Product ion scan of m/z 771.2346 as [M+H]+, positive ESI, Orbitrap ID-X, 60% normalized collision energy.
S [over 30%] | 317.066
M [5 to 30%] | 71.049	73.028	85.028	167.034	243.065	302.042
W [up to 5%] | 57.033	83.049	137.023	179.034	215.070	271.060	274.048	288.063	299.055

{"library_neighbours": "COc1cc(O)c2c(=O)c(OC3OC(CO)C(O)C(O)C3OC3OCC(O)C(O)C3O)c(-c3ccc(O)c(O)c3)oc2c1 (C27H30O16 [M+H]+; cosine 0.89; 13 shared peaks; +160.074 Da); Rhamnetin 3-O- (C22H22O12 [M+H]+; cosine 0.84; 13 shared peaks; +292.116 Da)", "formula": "C34H42O20", "np_class": "Shikimates and Phenylpropanoids / Flavonoids / Flavonols", "name": "Xanthorhamnin", "smiles": "COc1cc(O)c2c(=O)c(OC3OC(COC4OC(C)C(O)C(OC5OC(C)C(O)C(O)C5O)C4O)C(O)C(O)C3O)c(-c3ccc(O)c(O)c3)oc2c1", "main_genus": "Rhamnus"}
